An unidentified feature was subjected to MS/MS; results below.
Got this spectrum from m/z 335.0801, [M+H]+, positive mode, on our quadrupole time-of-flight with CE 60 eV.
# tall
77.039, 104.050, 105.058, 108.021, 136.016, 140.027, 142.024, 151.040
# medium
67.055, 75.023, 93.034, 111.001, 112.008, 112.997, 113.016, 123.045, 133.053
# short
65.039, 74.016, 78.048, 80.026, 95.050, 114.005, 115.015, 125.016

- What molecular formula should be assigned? C16H15ClN2O4
- Translate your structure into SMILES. COc1cccc(C(N)=O)c1OCC(=O)Nc1ccc(Cl)cc1
